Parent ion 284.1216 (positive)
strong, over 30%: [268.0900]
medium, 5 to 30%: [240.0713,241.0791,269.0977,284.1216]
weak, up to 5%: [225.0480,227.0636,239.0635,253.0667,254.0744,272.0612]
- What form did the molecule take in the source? [M]+
- Formula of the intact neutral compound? C16H18N3S+
- Give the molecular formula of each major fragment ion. 269.0977 C15H15N3S+, 268.0900 C15H14N3S+, 254.0744 C14H12N3S+, 241.0791 C14H13N2S+, 240.0713 C14H12N2S+
- Identify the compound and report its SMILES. CN(C)c1ccc2nc3ccc(=[N+](C)C)cc-3sc2c1
- Compound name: 3-N,3-N,7-N,7-N-tetramethylphenothiazin-5-ium-3,7-diamine
- Which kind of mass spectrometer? Orbitrap ID-X
- Collision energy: NCE 60%
